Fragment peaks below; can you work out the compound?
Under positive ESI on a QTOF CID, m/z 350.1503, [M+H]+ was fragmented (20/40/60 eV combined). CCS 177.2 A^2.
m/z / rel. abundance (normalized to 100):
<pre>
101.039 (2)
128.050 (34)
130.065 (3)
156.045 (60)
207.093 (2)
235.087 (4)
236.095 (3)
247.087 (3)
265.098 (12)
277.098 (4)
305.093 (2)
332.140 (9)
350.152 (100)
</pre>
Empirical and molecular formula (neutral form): C20H19N3O3
Elucidated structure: c12cccnc1ccc(C(=O)Nc1cccc(OCC(=O)NCC)c1)c2
